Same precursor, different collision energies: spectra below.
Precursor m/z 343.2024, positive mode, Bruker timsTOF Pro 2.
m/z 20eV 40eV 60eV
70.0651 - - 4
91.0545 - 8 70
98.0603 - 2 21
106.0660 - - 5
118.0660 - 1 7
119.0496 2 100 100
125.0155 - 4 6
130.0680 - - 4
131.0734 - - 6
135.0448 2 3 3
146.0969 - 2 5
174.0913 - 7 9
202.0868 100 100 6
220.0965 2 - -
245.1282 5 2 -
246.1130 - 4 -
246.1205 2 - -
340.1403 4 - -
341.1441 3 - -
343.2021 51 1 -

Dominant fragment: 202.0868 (C12H12NO2+) at low energy, 119.0496 (C8H7O+) at high energy.
Adduct	[M+H]+
Fragments	202.0868 C12H12NO2+, 119.0496 C8H7O+, 98.0603 C5H8NO+, 91.0545 C7H7+
Formula	C20H26N2O3
Smiles	O=C1CCCN1Cc1cccc(C(=O)N2CCOC3CCCCC32)c1
Name	1-{[3-(octahydro-2H-1,4-benzoxazine-4-carbonyl)phenyl]methyl}pyrrolidin-2-one
